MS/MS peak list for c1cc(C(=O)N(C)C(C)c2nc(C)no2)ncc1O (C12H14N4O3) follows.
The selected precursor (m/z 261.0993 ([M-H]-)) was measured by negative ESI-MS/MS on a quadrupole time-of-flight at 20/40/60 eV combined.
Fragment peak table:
{"peaks": [[177.067,1000],[93.022,326],[261.100,315],[94.030,271],[162.044,194],[151.051,158],[136.041,81],[120.046,75],[121.017,70],[93.034,51],[133.041,35],[119.025,34],[138.019,30]]}
